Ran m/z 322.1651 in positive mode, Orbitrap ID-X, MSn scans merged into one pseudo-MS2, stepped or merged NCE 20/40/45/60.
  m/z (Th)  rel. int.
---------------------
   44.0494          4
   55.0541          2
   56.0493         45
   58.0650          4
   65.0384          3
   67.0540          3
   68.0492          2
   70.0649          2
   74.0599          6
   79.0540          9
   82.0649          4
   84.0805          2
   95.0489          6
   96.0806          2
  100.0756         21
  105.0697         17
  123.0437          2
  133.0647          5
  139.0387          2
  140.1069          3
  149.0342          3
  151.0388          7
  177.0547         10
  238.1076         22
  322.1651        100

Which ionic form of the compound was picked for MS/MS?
[M+H]+
Exact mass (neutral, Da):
321.1576
Determine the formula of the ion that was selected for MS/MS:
C17H24NO5+
Fragment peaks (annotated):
238.1076 C12H16NO4+; 100.0756 C5H10NO+; 56.0493 C3H6N+
Peak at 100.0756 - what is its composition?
C5H10NO+
How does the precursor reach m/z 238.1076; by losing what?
C5H8O
Structurally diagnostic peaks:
100.0756 = methylene-morpholinium
State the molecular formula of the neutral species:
C17H23NO5
Rings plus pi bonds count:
7
Present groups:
carboxylic acid, alcohol, tertiary amine, benzene ring, morpholine
SMILES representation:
O=C(O)c1ccc(OCC(O)CN2CCOCC23CCC3)cc1
